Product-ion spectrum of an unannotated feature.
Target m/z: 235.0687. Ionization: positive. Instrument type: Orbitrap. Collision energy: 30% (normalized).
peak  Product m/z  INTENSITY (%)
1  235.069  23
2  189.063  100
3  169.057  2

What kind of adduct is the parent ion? [M+H]+
Mass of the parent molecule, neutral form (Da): 234.0616
Which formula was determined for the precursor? C9H10F3N2O2+
Annotate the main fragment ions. 189.063 C8H8F3N2+
What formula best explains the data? C9H9F3N2O2
Functional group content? carboxylic acid, imidazole, trifluoromethyl
Compound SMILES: O=C(O)C1CCCn2cc(C(F)(F)F)nc21
Structure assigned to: 2-(trifluoromethyl)-5H,6H,7H,8H-imidazo[1,2-a]pyridine-8-carboxylic acid
